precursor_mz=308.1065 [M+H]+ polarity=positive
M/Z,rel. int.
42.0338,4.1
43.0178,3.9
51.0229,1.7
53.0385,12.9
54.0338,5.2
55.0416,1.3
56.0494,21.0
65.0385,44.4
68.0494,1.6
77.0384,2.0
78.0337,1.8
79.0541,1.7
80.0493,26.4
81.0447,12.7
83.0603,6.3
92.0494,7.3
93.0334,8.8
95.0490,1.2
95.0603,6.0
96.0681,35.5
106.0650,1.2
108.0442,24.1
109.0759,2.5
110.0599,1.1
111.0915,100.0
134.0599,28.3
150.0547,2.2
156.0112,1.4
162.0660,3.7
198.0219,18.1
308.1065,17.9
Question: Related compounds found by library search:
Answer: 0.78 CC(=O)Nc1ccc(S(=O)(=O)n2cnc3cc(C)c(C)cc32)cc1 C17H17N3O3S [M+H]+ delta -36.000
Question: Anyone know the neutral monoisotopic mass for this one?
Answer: 307.0991
Question: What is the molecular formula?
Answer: C14H17N3O3S
Question: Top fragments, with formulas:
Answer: 198.0219 C8H8NO3S+; 134.0599 C8H8NO+; 111.0915 C6H11N2+; 96.0681 C5H8N2+; 80.0493 C5H6N+
Question: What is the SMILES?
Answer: CCc1nc(C)cn1S(=O)(=O)c1ccc(NC(C)=O)cc1
Question: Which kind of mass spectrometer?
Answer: Orbitrap ID-X, MSn scans merged into one pseudo-MS2
Question: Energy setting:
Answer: merged NCE 20/30/40/60
